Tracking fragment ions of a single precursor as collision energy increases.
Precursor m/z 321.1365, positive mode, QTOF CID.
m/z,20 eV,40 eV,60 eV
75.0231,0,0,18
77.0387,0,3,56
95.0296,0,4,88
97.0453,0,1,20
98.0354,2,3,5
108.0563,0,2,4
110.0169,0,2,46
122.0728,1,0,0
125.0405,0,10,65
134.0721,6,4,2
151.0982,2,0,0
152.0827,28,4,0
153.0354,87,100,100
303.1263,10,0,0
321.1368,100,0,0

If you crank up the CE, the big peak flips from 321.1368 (C15H18FN4O3+) to 153.0354 (C8H6FO2+).
{"adduct": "[M+H]+", "fragments": "153.0354 C8H6FO2+, 125.0405 C7H6FO+, 97.0453 C6H6F+, 95.0296 C6H4F+, 77.0387 C6H5+, 75.0231 C6H3+", "formula": "C15H17FN4O3", "smiles": "COc1ccc(C(=O)NCC2CCC(c3ncn[nH]3)O2)cc1F", "name": "3-fluoro-4-methoxy-N-{[(2R,5S)-5-(1H-1,2,4-triazol-5-yl)oxolan-2-yl]methyl}benzamide"}
